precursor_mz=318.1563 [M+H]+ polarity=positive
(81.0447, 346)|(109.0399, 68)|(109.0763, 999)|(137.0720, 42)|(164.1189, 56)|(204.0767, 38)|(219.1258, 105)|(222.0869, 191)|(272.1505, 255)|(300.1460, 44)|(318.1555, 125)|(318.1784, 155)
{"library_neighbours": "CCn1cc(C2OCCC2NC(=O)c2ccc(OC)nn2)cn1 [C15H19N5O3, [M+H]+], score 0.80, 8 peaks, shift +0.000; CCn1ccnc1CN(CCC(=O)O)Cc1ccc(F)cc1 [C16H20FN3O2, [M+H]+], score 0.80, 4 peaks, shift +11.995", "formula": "C15H19N5O3", "groups": "amide; pyrazole; pyrimidine", "name": "N-[(2R,3S)-2-(1-ethyl-1H-pyrazol-4-yl)oxolan-3-yl]-2-hydroxy-6-methylpyrimidine-4-carboxamide", "smiles": "CCn1cc(C2OCCC2NC(=O)c2cc(C)nc(O)n2)cn1", "instrument": "Bruker timsTOF Pro 2", "collision_energy": "20/40/60 eV combined", "ccs": "167.7"}
